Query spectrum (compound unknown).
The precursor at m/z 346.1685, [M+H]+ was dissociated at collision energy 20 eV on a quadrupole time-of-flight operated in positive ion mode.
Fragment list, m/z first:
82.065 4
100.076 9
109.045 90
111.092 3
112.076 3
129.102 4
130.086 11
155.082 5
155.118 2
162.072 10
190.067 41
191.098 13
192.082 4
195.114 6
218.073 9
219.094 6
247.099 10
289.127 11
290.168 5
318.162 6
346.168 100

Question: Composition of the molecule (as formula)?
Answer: C17H20FN5O2
Question: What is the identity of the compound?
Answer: N-ethyl-1-{1-[(4-fluorophenyl)methyl]-5-methyl-1H-1,2,3-triazole-4-carbonyl}azetidine-3-carboxamide
Question: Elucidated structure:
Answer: CCNC(=O)C1CN(C(=O)c2nnn(Cc3ccc(F)cc3)c2C)C1
